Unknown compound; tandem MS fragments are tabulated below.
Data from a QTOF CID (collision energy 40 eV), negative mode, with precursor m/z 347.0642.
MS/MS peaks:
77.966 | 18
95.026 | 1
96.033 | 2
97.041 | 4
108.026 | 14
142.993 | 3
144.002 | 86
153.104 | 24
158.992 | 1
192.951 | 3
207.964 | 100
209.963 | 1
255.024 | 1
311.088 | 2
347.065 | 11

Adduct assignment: [M-H]-. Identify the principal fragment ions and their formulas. 207.964 C6H4ClFNO2S-, 153.104 C8H13N2O-, 97.041 C4H5N2O-, 77.966 NO2S-. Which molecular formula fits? C14H18ClFN2O3S. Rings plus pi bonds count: 6. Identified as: N-(1-tert-butyl-5-oxopyrrolidin-3-yl)-2-chloro-5-fluorobenzene-1-sulfonamide. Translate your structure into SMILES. CC(C)(C)N1CC(NS(=O)(=O)c2cc(F)ccc2Cl)CC1=O.
